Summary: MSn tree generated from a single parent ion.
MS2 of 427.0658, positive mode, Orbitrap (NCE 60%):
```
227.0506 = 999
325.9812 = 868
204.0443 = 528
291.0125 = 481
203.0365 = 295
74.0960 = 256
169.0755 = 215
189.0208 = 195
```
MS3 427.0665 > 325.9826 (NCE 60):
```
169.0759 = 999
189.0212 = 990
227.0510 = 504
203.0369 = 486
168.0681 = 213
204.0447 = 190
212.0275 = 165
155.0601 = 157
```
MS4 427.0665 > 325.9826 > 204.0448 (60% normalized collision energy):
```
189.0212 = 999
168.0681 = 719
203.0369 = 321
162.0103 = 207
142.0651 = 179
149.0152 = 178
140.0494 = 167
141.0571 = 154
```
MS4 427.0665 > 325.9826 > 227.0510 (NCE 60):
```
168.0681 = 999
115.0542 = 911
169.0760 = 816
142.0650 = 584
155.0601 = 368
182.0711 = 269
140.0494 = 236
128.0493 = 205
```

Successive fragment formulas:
C17H20ClN4O3S2+ -(C5H11NO)-> C12H9ClN3O2S2+ -(ClO2S)-> C12H9N3S+
Adduct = [M+H]+
Formula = C17H19ClN4O3S2
Smiles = CCN(CC)C(=O)CSc1ncc2c(n1)-c1cc(Cl)ccc1N(C)S2(=O)=O
